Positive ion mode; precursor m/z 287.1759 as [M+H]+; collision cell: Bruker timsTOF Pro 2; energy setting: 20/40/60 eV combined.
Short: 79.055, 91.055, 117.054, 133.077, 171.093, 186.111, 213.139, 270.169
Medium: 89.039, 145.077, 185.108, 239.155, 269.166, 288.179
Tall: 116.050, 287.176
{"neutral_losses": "H2O (water) to 269.166", "formula": "C17H22N2O2", "smiles": "N#Cc1ccccc1CN1CCCC1C1COCCC1O"}
